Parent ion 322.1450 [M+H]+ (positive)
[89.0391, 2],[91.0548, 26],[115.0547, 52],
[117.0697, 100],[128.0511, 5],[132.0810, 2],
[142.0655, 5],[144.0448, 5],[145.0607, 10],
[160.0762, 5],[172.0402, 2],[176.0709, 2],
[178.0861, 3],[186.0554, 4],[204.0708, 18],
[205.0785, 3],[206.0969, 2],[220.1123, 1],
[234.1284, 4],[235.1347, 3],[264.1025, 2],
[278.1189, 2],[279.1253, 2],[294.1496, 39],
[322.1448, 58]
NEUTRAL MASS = 321.1365
FORMULA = C20H19NO3
PRECURSOR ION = C20H20NO3+
SMILES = COC(=O)c1ccc2c(c1)CCN2C(=O)C1(c2ccccc2)CC1
NAME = methyl 1-(1-phenylcyclopropanecarbonyl)-2,3-dihydro-1H-indole-5-carboxylate
INSTRUMENT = Bruker timsTOF Pro 2
COLLISION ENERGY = stepped 20/40/60 eV
